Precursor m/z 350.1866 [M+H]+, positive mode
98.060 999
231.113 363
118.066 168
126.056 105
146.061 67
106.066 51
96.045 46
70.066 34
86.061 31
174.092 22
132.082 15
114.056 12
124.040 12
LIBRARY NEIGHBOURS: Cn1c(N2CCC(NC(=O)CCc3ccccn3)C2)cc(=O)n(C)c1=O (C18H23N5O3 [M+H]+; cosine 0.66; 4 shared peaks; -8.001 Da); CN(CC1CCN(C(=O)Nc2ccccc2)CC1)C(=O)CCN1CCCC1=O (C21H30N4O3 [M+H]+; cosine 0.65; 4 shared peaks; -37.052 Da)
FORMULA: C21H23N3O2
FRAGMENTS: 231.113 C13H15N2O2+, 146.061 C9H8NO+, 126.056 C6H8NO2+, 118.066 C8H8N+, 98.060 C5H8NO+
DIAGNOSTIC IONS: 70.066 = pyrrolinium (proline/pyrrolidine immonium)
GROUPS: amide; lactam; aniline nitrogen; benzene ring
SMILES: O=C(CN1CCCC1=O)Nc1ccccc1CN1CCc2ccccc21
NAME: N-{2-[(2,3-dihydro-1H-indol-1-yl)methyl]phenyl}-2-(2-oxopyrrolidin-1-yl)acetamide
INSTRUMENT: Bruker timsTOF Pro 2
COLLISION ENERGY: 40 eV
CCS: 179.5
